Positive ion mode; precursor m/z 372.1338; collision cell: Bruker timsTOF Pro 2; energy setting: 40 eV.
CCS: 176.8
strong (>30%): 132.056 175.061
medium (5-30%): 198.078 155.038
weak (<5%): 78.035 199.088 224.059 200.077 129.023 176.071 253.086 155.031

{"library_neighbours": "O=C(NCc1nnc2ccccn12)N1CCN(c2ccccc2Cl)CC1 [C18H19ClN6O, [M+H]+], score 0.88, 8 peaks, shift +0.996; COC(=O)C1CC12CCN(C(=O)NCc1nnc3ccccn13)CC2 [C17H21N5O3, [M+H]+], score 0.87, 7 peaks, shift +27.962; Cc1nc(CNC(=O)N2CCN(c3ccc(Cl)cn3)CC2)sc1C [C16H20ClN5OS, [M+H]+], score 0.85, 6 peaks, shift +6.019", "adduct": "[M+H]+", "formula": "C17H18ClN7O", "fragments": "198.078 C9H13ClN3+, 175.061 C8H7N4O+, 155.038 C7H8ClN2+, 132.056 C7H6N3+, 78.035 C5H4N+", "smiles": "N1(c2ccncc2Cl)CCN(C(=O)NCc2nnc3ccccn23)CC1"}
